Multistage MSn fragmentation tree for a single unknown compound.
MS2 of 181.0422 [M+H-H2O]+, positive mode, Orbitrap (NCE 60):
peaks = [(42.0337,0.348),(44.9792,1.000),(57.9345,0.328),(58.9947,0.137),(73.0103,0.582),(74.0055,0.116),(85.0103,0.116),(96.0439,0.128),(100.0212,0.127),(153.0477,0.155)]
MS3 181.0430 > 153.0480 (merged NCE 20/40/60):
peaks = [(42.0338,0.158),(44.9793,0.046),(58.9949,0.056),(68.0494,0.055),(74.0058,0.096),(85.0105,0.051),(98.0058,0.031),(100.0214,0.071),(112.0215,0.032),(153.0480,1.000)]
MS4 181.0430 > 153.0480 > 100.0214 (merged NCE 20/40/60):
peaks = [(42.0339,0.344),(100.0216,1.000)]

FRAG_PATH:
C8H9N2OS+ -(CO)-> C7H9N2S+ -(C3H3N)-> C4H6NS+
1. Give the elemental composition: C8H10N2O2S
2. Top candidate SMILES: Cc1nsc(NC2CC2)c1C(=O)O
